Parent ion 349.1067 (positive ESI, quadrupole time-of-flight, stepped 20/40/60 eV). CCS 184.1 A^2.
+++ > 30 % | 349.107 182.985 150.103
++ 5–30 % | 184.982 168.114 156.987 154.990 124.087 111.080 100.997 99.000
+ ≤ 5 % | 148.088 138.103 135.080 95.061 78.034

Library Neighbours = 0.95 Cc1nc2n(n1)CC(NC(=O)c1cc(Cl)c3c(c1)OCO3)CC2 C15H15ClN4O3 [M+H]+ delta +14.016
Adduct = [M+H]+
Neutral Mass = 348.0989
Formula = C16H17ClN4O3
Precursor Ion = C16H18ClN4O3+
Name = 7-chloro-N-{3-ethyl-5H,6H,7H,8H-[1,2,4]triazolo[4,3-a]pyridin-6-yl}-1,3-dioxaindane-5-carboxamide
Smiles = CCc1nnc2n1CC(NC(=O)c1cc(Cl)c3c(c1)OCO3)CC2
